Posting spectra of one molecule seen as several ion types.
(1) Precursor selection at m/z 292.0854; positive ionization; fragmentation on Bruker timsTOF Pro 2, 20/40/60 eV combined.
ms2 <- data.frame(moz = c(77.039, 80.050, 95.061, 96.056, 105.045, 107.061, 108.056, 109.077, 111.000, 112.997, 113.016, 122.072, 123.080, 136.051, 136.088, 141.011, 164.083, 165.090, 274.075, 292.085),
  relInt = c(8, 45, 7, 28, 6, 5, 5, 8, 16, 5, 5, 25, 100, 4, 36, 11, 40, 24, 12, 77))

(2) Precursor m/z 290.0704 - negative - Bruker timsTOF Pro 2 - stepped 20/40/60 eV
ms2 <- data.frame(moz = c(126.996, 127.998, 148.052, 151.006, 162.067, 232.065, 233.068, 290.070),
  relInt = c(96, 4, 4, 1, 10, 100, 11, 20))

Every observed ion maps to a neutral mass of 291.0781 from 292.0854 as [M+H]+; 291.0777 from 290.0704 as [M-H]-.
Q: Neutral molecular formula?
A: C14H14ClN3O2
Q: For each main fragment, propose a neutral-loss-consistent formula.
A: from the [M-H]- precursor, 232.065 C12H11ClN3-; 162.067 C8H8N3O-; 148.052 C7H6N3O-; 126.996 C6H4ClO-
Q: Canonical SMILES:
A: O=C(COc1ccc(Cl)cc1)Nc1cc(C2CC2)n[nH]1
Q: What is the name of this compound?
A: 2-(4-chlorophenoxy)-N-(3-cyclopropyl-1H-pyrazol-5-yl)acetamide
